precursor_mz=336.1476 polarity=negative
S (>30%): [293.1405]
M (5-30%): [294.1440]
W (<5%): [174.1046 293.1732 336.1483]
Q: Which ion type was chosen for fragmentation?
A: [M-H]-
Q: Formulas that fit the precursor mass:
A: C15H28FNO2S2 (+1.0 ppm), C18H19N5O2 (+3.0 ppm), C15H23ClF3N3 (+4.8 ppm), C10H23N7O4S (+4.9 ppm); 36 CHNOPSFCl formulas within 10 ppm
Q: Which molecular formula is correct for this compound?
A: C18H19N5O2
Q: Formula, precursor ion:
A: C18H18N5O2-
Q: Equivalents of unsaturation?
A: 12
Q: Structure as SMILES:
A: NC(=O)Nc1ccc(C(=O)NCCCc2nc3ccccc3[nH]2)cc1
Q: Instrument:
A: Bruker timsTOF Pro 2
Q: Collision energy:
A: 20 eV
Q: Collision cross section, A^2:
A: 204.5
